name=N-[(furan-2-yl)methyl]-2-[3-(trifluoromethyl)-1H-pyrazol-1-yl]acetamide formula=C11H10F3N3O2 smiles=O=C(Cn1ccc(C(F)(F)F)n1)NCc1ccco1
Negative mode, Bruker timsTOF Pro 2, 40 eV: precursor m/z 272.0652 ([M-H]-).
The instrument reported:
82.011	92
109.018	33
129.027	999	C5H3F2N2-
135.018	394	C4H2F3N2-
